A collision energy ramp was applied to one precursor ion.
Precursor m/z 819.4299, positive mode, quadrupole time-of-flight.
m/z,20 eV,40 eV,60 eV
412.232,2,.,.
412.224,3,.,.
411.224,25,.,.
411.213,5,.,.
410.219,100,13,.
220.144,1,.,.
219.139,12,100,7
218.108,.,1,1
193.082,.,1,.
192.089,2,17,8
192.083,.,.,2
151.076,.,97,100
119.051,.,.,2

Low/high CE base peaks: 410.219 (C22H28N5O3+) / 151.076 (C9H11O2+).
ADDUCT	[2M+H]+
FRAGMENTS	410.219 C22H28N5O3+, 219.139 C14H19O2+, 192.089 C8H10N5O+, 151.076 C9H11O2+
FORMULA	C22H27N5O3
SMILES	COc1cc(C(C)NC(=O)c2nc3nc(C)cc(C)n3n2)ccc1OC1CCCC1
